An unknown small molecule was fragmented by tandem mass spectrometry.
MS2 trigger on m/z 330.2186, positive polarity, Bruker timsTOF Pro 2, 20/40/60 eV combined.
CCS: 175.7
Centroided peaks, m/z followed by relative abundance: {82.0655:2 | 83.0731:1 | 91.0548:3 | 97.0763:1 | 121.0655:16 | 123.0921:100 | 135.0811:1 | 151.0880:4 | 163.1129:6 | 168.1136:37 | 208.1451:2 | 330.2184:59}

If [M+H]+ is correct, the neutral compound is 330.2186 - 1.0073 = 329.2113 Da.
Of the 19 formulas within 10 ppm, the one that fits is C19H27N3O2 (+3.0 ppm, RDBE 8).
Explained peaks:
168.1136 C8H14N3O+, loss of C11H14O
163.1129 C11H15O+, loss of C8H13N3O
151.0880 C8H11N2O+, loss of C11H17NO
123.0921 C7H11N2+, loss of C12H17NO2
121.0655 C8H9O+, loss of C11H19N3O
Assign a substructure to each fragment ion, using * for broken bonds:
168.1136 *NC(=O)C(C)c1c(C)n[nH]c1C
163.1129 *C(C)(C)Cc1cccc(OC)c1
151.0880 *C(=O)C(C)c1c(C)n[nH]c1C
123.0921 *C(C)c1c(C)n[nH]c1C
Compound: CC(C)(Cc1cccc(OC)c1)NC(=O)C(C)c1c(C)n[nH]c1C; Formula: C19H27N3O2
